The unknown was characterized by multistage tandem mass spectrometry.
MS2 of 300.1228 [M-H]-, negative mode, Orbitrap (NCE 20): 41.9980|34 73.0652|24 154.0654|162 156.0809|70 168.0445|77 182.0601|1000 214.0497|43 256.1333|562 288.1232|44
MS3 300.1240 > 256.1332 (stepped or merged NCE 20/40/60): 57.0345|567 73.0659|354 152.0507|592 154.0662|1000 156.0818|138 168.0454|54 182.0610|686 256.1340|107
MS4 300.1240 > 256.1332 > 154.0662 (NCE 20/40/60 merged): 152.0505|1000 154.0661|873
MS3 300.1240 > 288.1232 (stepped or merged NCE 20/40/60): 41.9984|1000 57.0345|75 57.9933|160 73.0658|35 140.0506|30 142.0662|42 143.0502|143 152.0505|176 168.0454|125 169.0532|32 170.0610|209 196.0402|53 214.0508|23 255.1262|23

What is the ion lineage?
C17H18NO4- -(CO2)-> C16H18NO2- -(C5H10O2)-> C11H8N-
C17H18NO4- -(C)-> C16H18NO4-
1. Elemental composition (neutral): C17H19NO4
2. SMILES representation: CC(C)(C)OC(=O)NC(C(=O)O)c1ccc2ccccc2c1
